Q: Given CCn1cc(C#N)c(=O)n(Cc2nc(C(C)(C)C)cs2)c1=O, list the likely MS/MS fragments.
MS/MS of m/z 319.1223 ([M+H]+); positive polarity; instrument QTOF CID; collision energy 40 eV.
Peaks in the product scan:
{"data": {"77.0390": 0.031, "79.0550": 0.024, "85.0125": 0.033, "91.0532": 0.028, "93.0697": 0.143, "96.0817": 0.056, "97.0102": 0.024, "99.0267": 0.103, "108.0812": 0.057, "113.0426": 0.340, "114.0501": 0.104, "127.0577": 0.062, "127.0619": 0.047, "137.0429": 0.027, "139.0465": 0.039, "154.0692": 1.000}}
